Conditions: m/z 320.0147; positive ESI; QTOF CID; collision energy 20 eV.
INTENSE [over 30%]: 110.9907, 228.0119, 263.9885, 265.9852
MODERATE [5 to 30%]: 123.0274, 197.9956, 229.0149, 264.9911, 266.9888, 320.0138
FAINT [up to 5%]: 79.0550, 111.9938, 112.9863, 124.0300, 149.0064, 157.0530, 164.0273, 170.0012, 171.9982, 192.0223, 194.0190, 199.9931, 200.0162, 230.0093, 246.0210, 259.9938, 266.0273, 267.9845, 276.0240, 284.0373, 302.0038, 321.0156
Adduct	[M+H]+
Precursor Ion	C15H11ClNO3S+
Fragments	263.9885 C12H7ClNO2S+; 246.0210 C12H8NO3S+; 228.0119 C12H6NO2S+; 197.9956 C8H5ClNO3+; 110.9907 C5H3OS+
Formula	C15H10ClNO3S
Smiles	C#CCOC(=O)c1ccc(Cl)c(NC(=O)c2cccs2)c1
